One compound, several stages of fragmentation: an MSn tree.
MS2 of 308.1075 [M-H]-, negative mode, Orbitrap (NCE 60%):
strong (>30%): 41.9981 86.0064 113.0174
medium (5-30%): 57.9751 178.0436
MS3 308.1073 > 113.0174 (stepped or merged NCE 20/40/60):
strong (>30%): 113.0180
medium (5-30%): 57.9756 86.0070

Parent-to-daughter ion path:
C14H18N3O3S- -(C10H13NO3)-> C4H5N2S-
FORMULA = C14H19N3O3S
NAME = rac-N-[(1R,5R,6S)-3-(hydroxymethyl)bicyclo[3.2.0]heptan-6-yl]-N'-(2-methyl-1,3-thiazol-5-yl)ethanediamide
SMILES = Cc1ncc(NC(=O)C(=O)NC2CC3CC(CO)CC32)s1
